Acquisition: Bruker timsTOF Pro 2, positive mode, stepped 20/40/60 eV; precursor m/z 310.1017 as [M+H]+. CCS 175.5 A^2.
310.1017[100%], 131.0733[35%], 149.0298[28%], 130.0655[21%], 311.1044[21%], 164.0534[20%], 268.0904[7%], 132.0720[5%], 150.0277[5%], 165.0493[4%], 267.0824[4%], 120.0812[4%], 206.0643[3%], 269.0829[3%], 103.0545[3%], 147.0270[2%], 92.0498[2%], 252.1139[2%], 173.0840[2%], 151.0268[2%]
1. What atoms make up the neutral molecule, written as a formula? C17H15N3OS
2. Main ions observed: 268.0904 C15H14N3S+
3. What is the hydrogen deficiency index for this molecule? 12
4. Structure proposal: CC(=O)Nc1ccc(-c2nc(-c3ccccn3)sc2C)cc1
5. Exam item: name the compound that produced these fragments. N-{4-[5-methyl-2-(pyridin-2-yl)-1,3-thiazol-4-yl]phenyl}acetamide
